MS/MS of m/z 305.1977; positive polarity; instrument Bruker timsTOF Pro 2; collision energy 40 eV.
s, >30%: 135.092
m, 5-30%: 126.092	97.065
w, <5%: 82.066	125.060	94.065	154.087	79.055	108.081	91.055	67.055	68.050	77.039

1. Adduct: [M+H]+
2. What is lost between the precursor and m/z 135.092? C8H14N2O2
3. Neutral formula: C16H24N4O2
4. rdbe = 7
5. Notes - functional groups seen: amide, secondary amine, pyrrolidine, pyrazole
6. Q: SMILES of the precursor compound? Cn1nc(CNC(=O)C23CNCC2CCOC3)cc1C1CC1
7. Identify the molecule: rac-(3aR,7aR)-N-[(5-cyclopropyl-1-methyl-1H-pyrazol-3-yl)methyl]-octahydropyrano[3,4-c]pyrrole-3a-carboxamide
